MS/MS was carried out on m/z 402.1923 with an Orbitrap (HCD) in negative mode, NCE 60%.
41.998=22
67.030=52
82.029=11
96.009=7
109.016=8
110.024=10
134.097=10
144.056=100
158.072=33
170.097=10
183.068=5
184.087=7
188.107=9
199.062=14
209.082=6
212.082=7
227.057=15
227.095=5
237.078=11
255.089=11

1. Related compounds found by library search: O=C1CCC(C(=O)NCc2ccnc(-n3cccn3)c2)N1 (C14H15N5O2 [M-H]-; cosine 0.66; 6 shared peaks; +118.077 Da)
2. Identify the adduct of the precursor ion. [M-H]-
3. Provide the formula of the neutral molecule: C23H25N5O2
4. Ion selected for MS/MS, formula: C23H24N5O2-
5. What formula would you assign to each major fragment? 255.089 C13H11N4O2-, 237.078 C13H9N4O-, 199.062 C10H7N4O-, 158.072 C9H8N3-, 144.056 C8H6N3-, 82.029 C4H4NO-, 67.030 C3H3N2-, 41.998 CNO-
6. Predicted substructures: amide; lactam; benzene ring; pyridine; imidazole
7. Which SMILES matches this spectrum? Cc1cc(C)c(N2CC(C(=O)NCc3ccnc(-n4ccnc4)c3)CC2=O)c(C)c1
